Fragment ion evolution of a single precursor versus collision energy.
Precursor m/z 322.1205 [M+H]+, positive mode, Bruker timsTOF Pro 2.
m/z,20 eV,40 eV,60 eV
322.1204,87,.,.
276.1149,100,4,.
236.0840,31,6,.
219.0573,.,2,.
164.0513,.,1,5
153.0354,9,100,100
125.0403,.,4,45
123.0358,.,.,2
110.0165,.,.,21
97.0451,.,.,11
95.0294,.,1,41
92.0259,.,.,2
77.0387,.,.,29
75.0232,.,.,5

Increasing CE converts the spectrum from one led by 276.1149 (C14H15FN3O2+) to one led by 153.0354 (C8H6FO2+).
- Formula: C15H16FN3O4
- Structure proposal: Fc1cc(C(=O)Nc2cnn(C(C)(C)C(=O)O)c2)ccc1OC
